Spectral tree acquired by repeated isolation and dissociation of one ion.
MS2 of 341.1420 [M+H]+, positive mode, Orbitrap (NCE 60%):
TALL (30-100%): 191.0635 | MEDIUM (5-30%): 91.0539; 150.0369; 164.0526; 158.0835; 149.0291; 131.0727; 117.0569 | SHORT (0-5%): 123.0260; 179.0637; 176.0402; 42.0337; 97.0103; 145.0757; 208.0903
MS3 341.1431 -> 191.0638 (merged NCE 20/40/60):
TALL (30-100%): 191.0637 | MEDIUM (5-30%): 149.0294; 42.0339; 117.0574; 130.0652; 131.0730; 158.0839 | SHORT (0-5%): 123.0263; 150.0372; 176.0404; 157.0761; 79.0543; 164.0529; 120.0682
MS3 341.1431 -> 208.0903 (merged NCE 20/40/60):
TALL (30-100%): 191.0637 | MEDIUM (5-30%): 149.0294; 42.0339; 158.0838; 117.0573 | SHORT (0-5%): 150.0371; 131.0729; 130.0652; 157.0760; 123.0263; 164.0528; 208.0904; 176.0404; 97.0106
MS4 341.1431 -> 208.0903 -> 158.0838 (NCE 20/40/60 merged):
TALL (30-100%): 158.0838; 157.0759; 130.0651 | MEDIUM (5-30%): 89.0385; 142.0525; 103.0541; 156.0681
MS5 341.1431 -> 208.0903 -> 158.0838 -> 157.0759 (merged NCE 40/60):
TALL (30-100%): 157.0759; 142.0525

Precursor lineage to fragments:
C18H21N4OS+ -(C8H10N2O)-> C10H11N2S+
C18H21N4OS+ -(C8H7NO)-> C10H14N3S+ -(H4NS)-> C10H10N2+ -(H)-> C10H9N2+
{"formula": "C18H20N4OS", "smiles": "Cn1cc(-c2ccc(CCNC(=O)NCc3ccccc3)s2)cn1"}
